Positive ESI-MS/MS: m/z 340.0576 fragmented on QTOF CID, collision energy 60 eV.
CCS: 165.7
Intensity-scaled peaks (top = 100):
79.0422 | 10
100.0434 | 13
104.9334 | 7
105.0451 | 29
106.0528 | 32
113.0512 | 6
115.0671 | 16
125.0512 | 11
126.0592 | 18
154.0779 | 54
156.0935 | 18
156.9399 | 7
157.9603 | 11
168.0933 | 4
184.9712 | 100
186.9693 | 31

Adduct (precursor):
[M+H]+
Neutral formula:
C13H15BrFN5
Structure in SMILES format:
Cc1nc(C)c(F)c(N(C)CCc2ncc(Br)cn2)n1
